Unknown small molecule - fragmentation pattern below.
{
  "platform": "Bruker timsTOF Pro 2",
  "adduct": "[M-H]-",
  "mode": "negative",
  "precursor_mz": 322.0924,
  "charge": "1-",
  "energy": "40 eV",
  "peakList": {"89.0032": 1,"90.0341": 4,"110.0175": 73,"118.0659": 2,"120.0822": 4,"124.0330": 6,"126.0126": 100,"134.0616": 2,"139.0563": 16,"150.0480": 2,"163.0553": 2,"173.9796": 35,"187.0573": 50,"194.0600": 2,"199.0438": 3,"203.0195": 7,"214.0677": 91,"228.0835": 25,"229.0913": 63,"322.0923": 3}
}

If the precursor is [M-H]-, then M = 322.0924 + 1.0073 = 323.0997 Da.
Within 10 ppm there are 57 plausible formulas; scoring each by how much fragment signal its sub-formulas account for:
C9H18FN7OS2 -0.5 ppm, 100%
C16H18FNO3S +1.7 ppm, 100%
C19H17NO2S +5.2 ppm, 100%
The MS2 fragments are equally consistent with C16H18FNO3S and with C19H17NO2S; C16H18FNO3S is the formula (+1.7 ppm, RDBE 8).
Main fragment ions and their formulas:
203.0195 C8H8FO3S-, loss of C8H9N
139.0563 C8H8FO-, loss of C8H9NO2S
124.0330 C7H5FO-, loss of C9H12NO2S
120.0822 C8H10N-, loss of C8H7FO3S
110.0175 C6H3FO-, loss of C10H14NO2S
Bond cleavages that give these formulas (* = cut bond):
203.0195 *S(=O)(=O)c1ccc(F)c(OCC)c1
139.0563 *c1ccc(F)c(OCC)c1
124.0330 *COc1cc(*)ccc1F
120.0822 *Nc1ccccc1CC
Solution: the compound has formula C16H18FNO3S and SMILES c1(F)ccc(S(=O)(=O)Nc2ccccc2CC)cc1OCC.
